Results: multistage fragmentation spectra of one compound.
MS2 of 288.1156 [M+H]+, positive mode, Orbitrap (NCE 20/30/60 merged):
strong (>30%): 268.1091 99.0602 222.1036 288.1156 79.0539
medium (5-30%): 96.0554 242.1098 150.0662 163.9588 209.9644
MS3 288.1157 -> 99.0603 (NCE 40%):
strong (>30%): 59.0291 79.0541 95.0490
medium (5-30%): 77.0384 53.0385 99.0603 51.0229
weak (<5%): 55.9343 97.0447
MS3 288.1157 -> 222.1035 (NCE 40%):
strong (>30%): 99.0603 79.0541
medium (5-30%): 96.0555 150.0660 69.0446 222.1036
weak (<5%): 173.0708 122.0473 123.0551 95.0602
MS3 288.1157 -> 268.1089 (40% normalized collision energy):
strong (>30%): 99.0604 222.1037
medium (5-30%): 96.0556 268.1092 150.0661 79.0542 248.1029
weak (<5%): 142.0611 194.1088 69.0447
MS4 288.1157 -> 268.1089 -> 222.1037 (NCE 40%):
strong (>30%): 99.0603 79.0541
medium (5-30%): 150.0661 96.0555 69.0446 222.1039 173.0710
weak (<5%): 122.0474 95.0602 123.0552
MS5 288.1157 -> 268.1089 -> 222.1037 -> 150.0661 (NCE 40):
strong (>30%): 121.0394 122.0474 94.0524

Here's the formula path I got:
C12H16F2N3O3+ -(C6H8FN3O3)-> C6H8F+
C12H16F2N3O3+ -(CH3FO2)-> C11H13FN3O+
C12H16F2N3O3+ -(FH)-> C12H15FN3O3+ -(CH2O2)-> C11H13FN3O+ -(C4H5F)-> C7H8N3O+
1. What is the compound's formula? C12H15F2N3O3
2. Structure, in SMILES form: O=C(O)Cn1cc(NC(=O)C2CCC(F)(F)CC2)cn1
